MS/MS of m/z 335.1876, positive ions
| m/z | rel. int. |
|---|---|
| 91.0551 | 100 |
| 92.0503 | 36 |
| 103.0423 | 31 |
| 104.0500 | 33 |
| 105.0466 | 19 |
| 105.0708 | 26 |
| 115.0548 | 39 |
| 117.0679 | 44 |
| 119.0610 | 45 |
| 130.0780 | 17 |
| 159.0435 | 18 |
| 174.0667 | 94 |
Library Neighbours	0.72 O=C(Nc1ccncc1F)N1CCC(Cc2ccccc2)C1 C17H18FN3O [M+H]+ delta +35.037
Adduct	[M+H]+
Formula	C20H22N4O
Precursor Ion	C20H23N4O+
Fragments	174.0667 C9H8N3O+; 115.0548 C9H7+; 91.0551 C7H7+
Rdbe	12
Smiles	Cn1ncc(C(=O)NCC2(Cc3ccccc3)CC2)c1-n1cccc1
Instrument	Bruker timsTOF Pro 2
Collision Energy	60 eV
Ccs	178.0
